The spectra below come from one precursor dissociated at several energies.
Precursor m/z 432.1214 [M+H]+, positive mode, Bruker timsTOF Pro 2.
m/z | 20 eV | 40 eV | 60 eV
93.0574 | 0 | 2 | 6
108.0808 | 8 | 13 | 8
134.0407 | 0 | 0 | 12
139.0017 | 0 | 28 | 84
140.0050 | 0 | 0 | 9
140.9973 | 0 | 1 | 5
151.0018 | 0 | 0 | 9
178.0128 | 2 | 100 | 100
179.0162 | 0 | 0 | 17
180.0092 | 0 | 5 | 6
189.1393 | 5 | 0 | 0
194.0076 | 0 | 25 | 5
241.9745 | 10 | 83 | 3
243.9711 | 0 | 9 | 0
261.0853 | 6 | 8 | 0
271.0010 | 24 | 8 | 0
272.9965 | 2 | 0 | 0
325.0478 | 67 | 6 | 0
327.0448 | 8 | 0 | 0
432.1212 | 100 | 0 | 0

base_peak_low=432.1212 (C21H23FN3O2S2+); base_peak_high=178.0128 (C9H5FNS+)
{"fragments": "325.0478 C14H14FN2O2S2+, 241.9745 C9H5FNO2S2+, 178.0128 C9H5FNS+, 108.0808 C7H10N+", "formula": "C21H22FN3O2S2", "smiles": "Cc1ccccc1NC1CCN(S(=O)(=O)c2csc(-c3ccc(F)cc3)n2)CC1"}
